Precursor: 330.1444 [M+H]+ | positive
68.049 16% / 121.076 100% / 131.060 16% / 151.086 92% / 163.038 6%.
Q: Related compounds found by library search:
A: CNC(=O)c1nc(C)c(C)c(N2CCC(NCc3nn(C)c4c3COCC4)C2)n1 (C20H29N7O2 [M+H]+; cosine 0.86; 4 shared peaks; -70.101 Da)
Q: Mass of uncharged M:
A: 329.1376
Q: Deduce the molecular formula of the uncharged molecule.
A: C17H19N3O4
Q: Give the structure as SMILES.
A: COC(=O)c1ccc(C(=O)NCc2nn(C)c3c2COCC3)cc1
Q: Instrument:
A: Orbitrap ID-X
Q: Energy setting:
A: NCE 60
